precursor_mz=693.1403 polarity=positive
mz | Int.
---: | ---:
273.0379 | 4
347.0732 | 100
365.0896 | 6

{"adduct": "[2M+H]+", "formula": "C13H18N2O5S2", "instrument": "Bruker timsTOF Pro 2", "collision_energy": "20 eV", "ccs": "245.0"}
